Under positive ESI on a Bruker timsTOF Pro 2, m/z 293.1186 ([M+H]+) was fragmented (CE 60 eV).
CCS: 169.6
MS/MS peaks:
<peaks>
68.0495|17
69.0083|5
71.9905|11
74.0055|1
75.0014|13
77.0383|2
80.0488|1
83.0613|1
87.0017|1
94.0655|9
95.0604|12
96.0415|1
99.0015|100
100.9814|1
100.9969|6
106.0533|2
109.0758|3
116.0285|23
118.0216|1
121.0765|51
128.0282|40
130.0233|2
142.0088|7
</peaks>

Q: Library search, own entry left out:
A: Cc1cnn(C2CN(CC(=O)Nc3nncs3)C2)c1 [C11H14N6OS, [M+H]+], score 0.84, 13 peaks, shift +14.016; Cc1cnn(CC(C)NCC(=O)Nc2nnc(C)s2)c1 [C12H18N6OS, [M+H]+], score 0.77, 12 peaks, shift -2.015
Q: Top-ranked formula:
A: C12H16N6OS
Q: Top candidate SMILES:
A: Cc1cnn(C2CN(CC(=O)Nc3nnc(C)s3)C2)c1
